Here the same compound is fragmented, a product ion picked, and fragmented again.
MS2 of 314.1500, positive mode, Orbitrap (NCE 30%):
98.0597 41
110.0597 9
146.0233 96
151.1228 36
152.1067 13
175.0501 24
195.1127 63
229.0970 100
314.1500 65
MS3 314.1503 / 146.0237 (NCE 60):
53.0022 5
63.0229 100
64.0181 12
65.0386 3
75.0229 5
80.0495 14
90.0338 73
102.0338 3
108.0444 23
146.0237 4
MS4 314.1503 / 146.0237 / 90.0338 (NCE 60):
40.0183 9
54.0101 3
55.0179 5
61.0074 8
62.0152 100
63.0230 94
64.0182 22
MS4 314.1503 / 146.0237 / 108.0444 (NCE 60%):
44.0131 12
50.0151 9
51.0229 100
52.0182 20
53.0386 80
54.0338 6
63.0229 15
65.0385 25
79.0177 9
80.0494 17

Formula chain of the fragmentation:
C17H20N3O3+, minus C9H16N2O gives C8H4NO2+, minus C2O2 gives C6H4N+
Precursor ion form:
[M+H]+
What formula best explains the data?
C17H19N3O3
Structural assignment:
C1CC(=O)N(C2CCCN(C(=O)c3cc4ncccc4o3)C2)C1
